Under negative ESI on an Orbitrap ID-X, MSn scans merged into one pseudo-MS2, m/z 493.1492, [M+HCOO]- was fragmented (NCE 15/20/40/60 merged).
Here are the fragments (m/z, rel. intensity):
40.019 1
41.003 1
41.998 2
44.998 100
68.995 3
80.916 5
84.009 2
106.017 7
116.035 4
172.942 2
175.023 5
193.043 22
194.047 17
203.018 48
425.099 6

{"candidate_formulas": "C17H23F3N6O3S (+1.2 ppm), C13H27Cl2FN8O4 (-1.4 ppm), C22H26ClFN4OS (+2.3 ppm), C15H26F6O8 (-4.9 ppm); 128 CHNOPSFCl formulas within 5 ppm", "formula": "C17H23F3N6O3S", "smiles": "O=S(=O)(N1CCCCCC1)N1CCC(COc2ccc3nnc(C(F)(F)F)n3n2)C1", "name": "1-{[3-({[3-(trifluoromethyl)-[1,2,4]triazolo[4,3-b]pyridazin-6-yl]oxy}methyl)pyrrolidin-1-yl]sulfonyl}azepane"}
